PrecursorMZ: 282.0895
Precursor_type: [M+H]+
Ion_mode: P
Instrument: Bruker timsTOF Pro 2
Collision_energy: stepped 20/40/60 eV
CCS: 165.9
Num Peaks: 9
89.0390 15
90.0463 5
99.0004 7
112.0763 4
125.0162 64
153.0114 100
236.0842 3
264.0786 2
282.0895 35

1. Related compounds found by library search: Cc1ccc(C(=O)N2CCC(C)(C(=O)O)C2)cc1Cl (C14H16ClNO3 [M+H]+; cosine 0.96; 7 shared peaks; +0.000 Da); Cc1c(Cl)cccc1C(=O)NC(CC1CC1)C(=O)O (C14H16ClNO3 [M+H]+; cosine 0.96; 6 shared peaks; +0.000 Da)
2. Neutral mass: 281.0819
3. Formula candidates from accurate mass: C14H16ClNO3 (+1.3 ppm), C15H11F4N (-1.9 ppm), C10H17FNO5P (-2.2 ppm), C8H16F4NO3P (+6.5 ppm); 31 CHNOPSFCl formulas within 10 ppm
4. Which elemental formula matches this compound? C14H16ClNO3
5. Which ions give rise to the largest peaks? 236.0842 C13H15ClNO+, 153.0114 C8H6ClO+, 125.0162 C7H6Cl+, 112.0763 C6H10NO+, 90.0463 C7H6+, 89.0390 C7H5+
6. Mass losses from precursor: CH2O2 (formic acid (or H2O + CO)) to 236.0842
7. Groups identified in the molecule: carboxylic acid; amide; benzene ring; piperidine; aryl chloride
8. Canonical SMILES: Cc1cc(Cl)cc(C(=O)N2CCC(C(=O)O)CC2)c1
